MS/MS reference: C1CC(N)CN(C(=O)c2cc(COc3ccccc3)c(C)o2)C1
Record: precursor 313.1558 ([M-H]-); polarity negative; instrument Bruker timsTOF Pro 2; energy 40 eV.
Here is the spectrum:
* 185.061  1.00
* 141.072  0.85
* 207.113  0.83
* 157.066  0.49
* 313.156  0.26
* 97.076  0.19
* 213.055  0.11
* 197.060  0.10
* 159.084  0.09
* 190.086  0.08
* 93.034  0.08
* 108.022  0.07
* 157.062  0.07
* 131.051  0.06
* 143.050  0.05
* 131.048  0.04
Collision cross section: 175.3
